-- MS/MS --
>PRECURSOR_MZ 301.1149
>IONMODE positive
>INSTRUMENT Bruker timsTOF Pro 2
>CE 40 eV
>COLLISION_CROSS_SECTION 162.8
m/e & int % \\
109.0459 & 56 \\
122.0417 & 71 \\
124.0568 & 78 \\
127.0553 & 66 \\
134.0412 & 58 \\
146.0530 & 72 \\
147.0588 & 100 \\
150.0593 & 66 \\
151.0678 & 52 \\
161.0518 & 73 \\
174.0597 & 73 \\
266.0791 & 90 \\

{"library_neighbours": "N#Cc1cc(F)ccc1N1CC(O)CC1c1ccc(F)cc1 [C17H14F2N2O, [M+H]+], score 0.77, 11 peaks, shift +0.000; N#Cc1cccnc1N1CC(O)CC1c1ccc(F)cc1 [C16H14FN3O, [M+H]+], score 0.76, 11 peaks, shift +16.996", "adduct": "[M+H]+", "formula": "C17H14F2N2O", "smiles": "c1c(F)cccc1C1CC(O)CN1c1cccc(F)c1C#N"}
